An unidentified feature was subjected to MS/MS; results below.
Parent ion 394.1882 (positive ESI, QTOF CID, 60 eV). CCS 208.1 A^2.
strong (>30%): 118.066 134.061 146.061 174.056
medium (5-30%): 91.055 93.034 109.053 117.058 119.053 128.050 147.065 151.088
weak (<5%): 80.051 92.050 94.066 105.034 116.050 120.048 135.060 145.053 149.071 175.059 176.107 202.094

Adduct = [M+H]+
Formula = C21H23N5O3
Smiles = Cc1cnc2c(c1)N(C(=O)c1nnn(-c3ccc(OC(C)C)cc3)c1C)CCO2
